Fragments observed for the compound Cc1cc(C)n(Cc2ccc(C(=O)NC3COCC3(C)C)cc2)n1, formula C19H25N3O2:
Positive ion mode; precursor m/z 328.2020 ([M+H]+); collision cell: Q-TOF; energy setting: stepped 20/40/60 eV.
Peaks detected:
```text
- x=77.0389 y=45
- x=79.0547 y=38
- x=90.0470 y=47
- x=91.0546 y=453
- x=105.0705 y=82
- x=106.0657 y=680
- x=118.0418 y=57
- x=119.0496 y=150
- x=134.0607 y=298
- x=160.0763 y=60
- x=184.1128 y=40
- x=213.1029 y=64
- x=232.1337 y=214
- x=328.2026 y=999
```
Collision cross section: 192.6
